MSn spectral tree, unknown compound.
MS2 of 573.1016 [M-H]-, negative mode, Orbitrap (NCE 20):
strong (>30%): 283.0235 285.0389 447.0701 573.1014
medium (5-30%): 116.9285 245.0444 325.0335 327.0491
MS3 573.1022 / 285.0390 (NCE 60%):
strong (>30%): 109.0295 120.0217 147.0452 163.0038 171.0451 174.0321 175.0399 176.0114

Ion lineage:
C30H21O12-, minus C15H12O6 gives C15H9O6-
{"formula": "C30H22O12", "class": "Phenylpropanoids and polyketides > 2-arylbenzofuran flavonoids", "smiles": "O=C1Oc2cc(O)c3c(c2C12c1c(O)cc(O)cc1OC2c1ccc(O)c(O)c1)OC(c1ccc(O)c(O)c1)C(O)C3"}
